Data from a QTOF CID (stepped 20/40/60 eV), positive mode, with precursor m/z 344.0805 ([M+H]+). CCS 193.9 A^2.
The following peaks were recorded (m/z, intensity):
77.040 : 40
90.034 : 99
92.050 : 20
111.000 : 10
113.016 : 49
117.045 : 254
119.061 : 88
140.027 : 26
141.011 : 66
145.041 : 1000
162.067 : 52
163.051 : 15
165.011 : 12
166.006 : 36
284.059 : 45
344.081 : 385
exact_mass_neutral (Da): 343.0724. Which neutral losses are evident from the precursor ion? C2H4O2 (acetic acid) to 284.059. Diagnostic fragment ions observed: 77.040 = phenyl. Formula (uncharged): C17H14ClN3O3. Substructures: carboxylic acid, amide, benzene ring, pyrazole, aryl chloride. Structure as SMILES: O=C(O)CC(NC(=O)c1ccc2[nH]ncc2c1)c1cccc(Cl)c1.
